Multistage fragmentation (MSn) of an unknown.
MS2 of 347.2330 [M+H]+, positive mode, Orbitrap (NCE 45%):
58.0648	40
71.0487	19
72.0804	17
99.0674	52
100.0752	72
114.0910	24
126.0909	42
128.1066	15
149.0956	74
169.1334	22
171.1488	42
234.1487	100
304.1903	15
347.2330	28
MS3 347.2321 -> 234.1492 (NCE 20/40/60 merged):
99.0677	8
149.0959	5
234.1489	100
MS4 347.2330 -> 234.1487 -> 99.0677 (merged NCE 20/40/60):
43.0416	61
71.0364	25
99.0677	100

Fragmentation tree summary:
C20H31N2O3+ -(C6H11NO)-> C14H20NO2+ -(C9H11O)-> C5H9NO+
Candidate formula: C20H30N2O3. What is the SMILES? CC(C)c1ccc(OCC(=O)N2CCCN(C3CCOC3)CC2)cc1.
